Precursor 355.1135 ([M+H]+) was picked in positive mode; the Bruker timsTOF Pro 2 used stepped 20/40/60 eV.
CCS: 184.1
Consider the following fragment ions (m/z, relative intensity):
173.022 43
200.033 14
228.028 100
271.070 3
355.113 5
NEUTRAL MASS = 354.1052
CANDIDATE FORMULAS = C11H15ClN10O2 (-1.6 ppm), C14H13F3N6O2 (+2.9 ppm), C10H21F3N2O6S (-2.9 ppm), C11H17ClF6N4 (+4.6 ppm), C19H15F5O (+5.4 ppm); 110 CHNOPSFCl formulas within 10 ppm
FORMULA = C14H13F3N6O2
RDBE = 10
SMILES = CC(NC(=O)c1cc2ccc(OC(F)(F)F)cc2[nH]1)c1nnnn1C
NAME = N-[1-(1-methyl-1H-1,2,3,4-tetrazol-5-yl)ethyl]-6-(trifluoromethoxy)-1H-indole-2-carboxamide
